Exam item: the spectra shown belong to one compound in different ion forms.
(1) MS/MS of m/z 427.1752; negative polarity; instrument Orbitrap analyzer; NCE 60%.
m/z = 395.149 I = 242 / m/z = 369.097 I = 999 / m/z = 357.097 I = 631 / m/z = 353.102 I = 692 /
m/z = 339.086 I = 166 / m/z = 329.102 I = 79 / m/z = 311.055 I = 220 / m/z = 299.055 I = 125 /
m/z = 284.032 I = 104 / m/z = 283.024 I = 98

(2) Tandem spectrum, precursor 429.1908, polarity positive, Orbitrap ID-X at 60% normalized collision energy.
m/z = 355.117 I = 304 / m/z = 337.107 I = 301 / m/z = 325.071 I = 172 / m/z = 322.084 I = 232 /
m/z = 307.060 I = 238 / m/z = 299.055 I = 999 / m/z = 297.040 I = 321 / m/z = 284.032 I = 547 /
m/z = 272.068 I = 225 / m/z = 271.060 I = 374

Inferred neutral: 428.1825 from 427.1752 as [M-H]-; 428.1835 from 429.1908 as [M+H]+
1. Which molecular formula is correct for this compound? C24H28O7
2. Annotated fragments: from the [M+H]+ precursor, 355.117 C20H19O6+, 299.055 C16H11O6+, 297.040 C16H9O6+, 284.032 C15H8O6+, 271.060 C15H11O5+
3. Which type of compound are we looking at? Organoheterocyclic compounds > Benzopyrans
4. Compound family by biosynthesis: Shikimates and Phenylpropanoids / Xanthones / Plant xanthones
5. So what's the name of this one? Cratoxylone
6. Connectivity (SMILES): COc1c(O)cc2oc3cc(O)c(CCC(C)(C)O)c(O)c3c(=O)c2c1CC=C(C)C
